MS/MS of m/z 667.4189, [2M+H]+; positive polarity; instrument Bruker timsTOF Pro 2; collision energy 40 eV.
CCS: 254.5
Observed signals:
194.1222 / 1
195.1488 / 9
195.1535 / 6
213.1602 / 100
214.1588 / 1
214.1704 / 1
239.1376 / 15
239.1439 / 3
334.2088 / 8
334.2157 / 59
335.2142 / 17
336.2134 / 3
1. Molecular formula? C18H27N3O3
2. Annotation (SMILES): Cc1cc(C)c(C(=O)N2CCC(CC3OCCC3C(N)=O)CC2)[nH]1
